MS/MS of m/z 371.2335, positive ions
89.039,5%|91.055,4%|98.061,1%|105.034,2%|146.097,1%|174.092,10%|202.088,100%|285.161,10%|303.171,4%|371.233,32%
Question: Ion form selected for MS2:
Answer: [M+H]+
Question: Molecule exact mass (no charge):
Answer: 370.2256
Question: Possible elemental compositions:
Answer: C22H30N2O3 (+1.6 ppm), C18H34F3O2P (+3.7 ppm), C20H27FN6 (-5.1 ppm), C22H30F4 (-5.8 ppm); 42 CHNOPSFCl formulas within 10 ppm
Question: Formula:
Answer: C22H30N2O3
Question: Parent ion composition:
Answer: C22H31N2O3+
Question: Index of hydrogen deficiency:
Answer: 9
Question: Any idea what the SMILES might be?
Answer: O=C1CCCN1Cc1ccc(C(=O)N2CCC(OC3CCCC3)CC2)cc1
Question: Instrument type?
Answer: Bruker timsTOF Pro 2
Question: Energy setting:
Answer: 20/40/60 eV combined
Question: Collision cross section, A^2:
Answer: 203.7
